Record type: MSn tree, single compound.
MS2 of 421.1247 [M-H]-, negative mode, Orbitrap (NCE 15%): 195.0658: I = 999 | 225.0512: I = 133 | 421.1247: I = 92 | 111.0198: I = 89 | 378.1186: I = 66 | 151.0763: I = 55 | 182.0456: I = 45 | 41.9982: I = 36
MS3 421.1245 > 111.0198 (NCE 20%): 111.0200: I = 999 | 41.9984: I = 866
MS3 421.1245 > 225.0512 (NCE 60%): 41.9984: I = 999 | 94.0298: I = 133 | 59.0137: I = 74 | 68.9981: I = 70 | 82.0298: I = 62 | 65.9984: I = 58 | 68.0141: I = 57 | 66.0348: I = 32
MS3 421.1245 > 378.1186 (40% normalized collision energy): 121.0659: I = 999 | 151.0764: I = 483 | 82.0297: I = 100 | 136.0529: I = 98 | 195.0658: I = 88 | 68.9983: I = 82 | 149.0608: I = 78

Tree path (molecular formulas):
C19H21N2O9- -(C15H18O7)-> C4H3N2O2-
C19H21N2O9- -(C10H12O4)-> C9H9N2O5-
C19H21N2O9- -(CHNO)-> C18H20NO8-
Question: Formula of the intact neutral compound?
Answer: C19H22N2O9
Question: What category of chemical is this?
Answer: Nucleosides, nucleotides, and analogues / Pyrimidine nucleosides
Question: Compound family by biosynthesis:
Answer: Carbohydrates > Nucleosides > Pyrimidine nucleos(t)ides
Question: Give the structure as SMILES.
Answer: COc1cc(C)c(C(=O)OC2C(CO)OC(n3ccc(=O)[nH]c3=O)C2O)c(OC)c1
Question: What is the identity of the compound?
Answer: kipukasin D
